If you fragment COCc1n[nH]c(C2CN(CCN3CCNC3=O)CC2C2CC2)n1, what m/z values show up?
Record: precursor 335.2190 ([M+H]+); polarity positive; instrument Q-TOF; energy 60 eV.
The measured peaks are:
major (30-100%): [113.071]
moderate (5-30%): [70.029	70.065	71.060]
minor (0-5%): [68.050	77.038	79.054	85.077	91.054	133.064	163.124]
Ion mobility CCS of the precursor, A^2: 183.9
